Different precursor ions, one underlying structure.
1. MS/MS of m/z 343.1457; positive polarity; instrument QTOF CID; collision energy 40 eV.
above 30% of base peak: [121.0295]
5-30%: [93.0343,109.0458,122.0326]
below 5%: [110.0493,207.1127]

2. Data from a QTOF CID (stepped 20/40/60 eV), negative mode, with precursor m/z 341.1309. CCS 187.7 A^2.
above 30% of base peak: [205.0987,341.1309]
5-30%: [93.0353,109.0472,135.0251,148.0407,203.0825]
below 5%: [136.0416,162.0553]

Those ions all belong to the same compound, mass 342.1384 from 343.1457 as [M+H]+; 342.1382 from 341.1309 as [M-H]-.
FORMULA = C19H19FN2O3
FRAGMENTS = from the [M+H]+ precursor, 109.0458 C7H6F+
SMILES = O=C(Cc1ccccc1F)N1CCN(C(=O)c2cccc(O)c2)CC1
